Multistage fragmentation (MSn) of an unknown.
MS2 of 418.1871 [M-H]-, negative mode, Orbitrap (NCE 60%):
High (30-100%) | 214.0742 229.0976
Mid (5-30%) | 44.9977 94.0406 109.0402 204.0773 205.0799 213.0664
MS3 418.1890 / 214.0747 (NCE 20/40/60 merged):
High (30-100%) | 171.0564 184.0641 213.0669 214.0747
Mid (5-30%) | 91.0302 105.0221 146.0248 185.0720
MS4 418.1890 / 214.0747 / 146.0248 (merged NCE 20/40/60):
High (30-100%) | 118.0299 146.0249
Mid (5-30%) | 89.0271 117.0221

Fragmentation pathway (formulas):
C23H24N5O3-, minus C11H14N3O gives C12H10N2O2-
Q: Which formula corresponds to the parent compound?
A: C23H25N5O3
Q: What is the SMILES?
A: O=C(Nc1cccc(-c2cc(OC)cc(OC)c2)n1)C1CCN(c2cnccn2)CC1
